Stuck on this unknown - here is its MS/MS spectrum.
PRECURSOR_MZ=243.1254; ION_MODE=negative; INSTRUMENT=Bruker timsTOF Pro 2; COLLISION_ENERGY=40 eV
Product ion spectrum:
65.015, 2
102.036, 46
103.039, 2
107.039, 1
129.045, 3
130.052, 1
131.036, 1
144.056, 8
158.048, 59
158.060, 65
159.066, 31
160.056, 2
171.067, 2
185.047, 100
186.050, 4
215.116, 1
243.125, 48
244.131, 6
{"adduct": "[M-H]-", "neutral_mass": "244.1324", "precursor_ion": "C13H15N4O-", "formula": "C13H16N4O", "groups": "amide; pyridine; pyrazole", "smiles": "CC(C)(C)C(=O)Nc1cc(-c2ccncc2)n[nH]1"}
